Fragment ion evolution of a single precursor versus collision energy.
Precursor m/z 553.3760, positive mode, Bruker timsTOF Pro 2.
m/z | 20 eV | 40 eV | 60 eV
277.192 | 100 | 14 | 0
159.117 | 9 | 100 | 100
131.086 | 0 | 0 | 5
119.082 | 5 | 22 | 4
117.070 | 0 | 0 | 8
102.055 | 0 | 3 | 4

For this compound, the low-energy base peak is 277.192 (C16H25N2O2+) and the high-energy base peak is 159.117 (C12H15+).
adduct: [2M+H]+
fragments: 277.192 C16H25N2O2+; 159.117 C12H15+; 119.082 C4H11N2O2+
formula: C16H24N2O2
smiles: COC(CN)C(=O)NC(C)c1ccc2c(c1)CCCC2
